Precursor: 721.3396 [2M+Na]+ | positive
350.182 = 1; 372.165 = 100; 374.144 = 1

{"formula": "C16H23N5O4", "instrument": "Bruker timsTOF Pro 2", "collision_energy": "20 eV", "ccs": "248.3"}
